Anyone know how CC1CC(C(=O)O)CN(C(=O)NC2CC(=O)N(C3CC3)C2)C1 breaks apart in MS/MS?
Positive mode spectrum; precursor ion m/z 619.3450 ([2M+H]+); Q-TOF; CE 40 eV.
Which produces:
96.0811 2 C6H10N+
124.0760 35 C7H10NO+
141.1029 19 C7H13N2O+
142.0872 3 C7H12NO2+
144.1021 8 C7H14NO2+
169.0977 14 C8H13N2O2+
170.0814 10 C8H12NO3+
187.1080 43 C8H15N2O3+
227.1394 3 C11H19N2O3+
292.1645 3 C15H22N3O3+
310.1763 100 C15H24N3O4+
CCS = 233.0
